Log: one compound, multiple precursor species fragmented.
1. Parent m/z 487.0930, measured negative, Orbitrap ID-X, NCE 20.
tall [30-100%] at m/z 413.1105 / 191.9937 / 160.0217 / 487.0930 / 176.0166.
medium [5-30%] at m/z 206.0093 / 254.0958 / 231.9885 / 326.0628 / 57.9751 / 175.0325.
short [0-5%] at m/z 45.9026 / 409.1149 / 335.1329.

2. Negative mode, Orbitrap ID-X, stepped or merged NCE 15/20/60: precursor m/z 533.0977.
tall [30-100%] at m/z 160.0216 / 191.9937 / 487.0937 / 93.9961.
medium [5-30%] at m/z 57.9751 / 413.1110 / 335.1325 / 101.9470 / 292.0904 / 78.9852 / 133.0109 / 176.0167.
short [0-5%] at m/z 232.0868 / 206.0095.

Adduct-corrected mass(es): 488.1003 from 487.0930 as [M-H]-; 488.0995 from 533.0977 as [M+HCOO]-.
Write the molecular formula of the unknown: C22H24N4O3S3
Fragment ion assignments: from the [M-H]- precursor, 326.0628 C13H16N3O3S2-; 254.0958 C11H16N3O2S-; 57.9751 CNS-
2D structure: CS(=O)(=O)N1CCN(c2ccccc2NC(=O)CSc2nc(-c3ccccc3)cs2)CC1
Which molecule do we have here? N-{2-[4-(methylsulfonyl)-1-piperazinyl]phenyl}-2-[(4-phenyl-1,3-thiazol-2-yl)sulfanyl]acetamide
